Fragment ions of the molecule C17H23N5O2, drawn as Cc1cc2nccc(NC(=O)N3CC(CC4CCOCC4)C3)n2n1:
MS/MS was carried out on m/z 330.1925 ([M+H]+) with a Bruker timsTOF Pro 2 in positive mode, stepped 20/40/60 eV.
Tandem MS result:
105.045 61
117.032 26
132.056 32
134.035 48
148.051 78
156.139 350
160.038 111
175.062 999
330.194 32
CCS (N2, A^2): 190.6
